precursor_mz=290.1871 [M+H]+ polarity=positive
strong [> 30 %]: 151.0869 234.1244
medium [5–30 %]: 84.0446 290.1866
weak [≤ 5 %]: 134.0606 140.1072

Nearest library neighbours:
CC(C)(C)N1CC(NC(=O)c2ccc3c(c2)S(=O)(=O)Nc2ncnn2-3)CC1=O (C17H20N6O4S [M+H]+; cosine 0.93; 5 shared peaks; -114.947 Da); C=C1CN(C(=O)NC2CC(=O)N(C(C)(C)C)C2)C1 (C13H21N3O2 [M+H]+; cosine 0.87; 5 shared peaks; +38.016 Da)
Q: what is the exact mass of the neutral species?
289.1790
From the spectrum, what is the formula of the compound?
C16H23N3O2
Please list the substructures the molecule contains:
amide; lactam; pyridine
Output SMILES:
CCc1cncc(C(=O)NC2CC(=O)N(C(C)(C)C)C2)c1
Which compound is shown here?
N-(1-tert-butyl-5-oxopyrrolidin-3-yl)-5-ethylpyridine-3-carboxamide
Instrument:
Bruker timsTOF Pro 2
CE:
20 eV
CCS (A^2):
182.1
